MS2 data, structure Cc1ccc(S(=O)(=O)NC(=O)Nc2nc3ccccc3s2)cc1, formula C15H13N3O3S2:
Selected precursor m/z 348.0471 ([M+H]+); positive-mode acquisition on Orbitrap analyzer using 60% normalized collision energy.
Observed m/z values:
91.054	20
109.010	3
109.064	8
119.060	13
124.021	4
149.016	3
150.001	16
151.032	64
176.028	4
177.012	100
